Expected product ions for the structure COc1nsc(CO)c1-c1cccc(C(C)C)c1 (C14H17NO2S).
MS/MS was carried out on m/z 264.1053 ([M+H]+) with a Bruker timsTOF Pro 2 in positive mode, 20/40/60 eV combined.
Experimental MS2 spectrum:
# STRONG
264.106 [C14H18NO2S+]
# MEDIUM
204.048 [C11H10NOS+] 160.076 128.060 189.001 [C10H5O2S+] 161.040 115.054 189.025 [C10H7NOS+]
Ion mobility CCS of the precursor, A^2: 162.9
